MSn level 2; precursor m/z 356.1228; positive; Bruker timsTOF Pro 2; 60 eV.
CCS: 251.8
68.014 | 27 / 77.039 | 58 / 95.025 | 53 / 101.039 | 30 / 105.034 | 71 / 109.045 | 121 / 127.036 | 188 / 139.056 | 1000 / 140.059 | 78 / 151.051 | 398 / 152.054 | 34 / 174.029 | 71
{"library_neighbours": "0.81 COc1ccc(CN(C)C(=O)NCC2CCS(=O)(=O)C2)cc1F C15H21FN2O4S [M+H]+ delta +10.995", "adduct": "[M+H]+", "formula": "C16H16F3N3O3", "precursor_ion": "C16H17F3N3O3+", "rdbe": "9", "smiles": "FC(F)C(NC(=O)c1cc2n(n1)CCCO2)c1ccc(OC)c(F)c1"}
